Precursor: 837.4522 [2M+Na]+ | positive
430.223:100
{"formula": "C23H29N5O2", "instrument": "Bruker timsTOF Pro 2", "collision_energy": "60 eV", "ccs": "288.3"}
